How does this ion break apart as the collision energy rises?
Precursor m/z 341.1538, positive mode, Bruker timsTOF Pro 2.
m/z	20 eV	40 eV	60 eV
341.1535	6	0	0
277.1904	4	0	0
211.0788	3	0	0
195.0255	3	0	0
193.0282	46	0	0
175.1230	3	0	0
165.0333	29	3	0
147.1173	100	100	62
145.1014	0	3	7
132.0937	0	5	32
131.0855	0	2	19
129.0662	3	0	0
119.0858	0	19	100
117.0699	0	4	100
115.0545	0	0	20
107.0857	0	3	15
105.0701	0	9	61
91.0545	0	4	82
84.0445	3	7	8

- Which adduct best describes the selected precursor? [M+H]+
- Label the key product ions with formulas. 147.1173 C11H15+, 132.0937 C10H12+, 131.0855 C10H11+
- Deduce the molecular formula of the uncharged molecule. C16H24N2O4S
- Predicted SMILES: C1CN(S(=O)(=O)c2c(C)c(C)c(C)c(C)c2C)CC(C(N)=O)O1
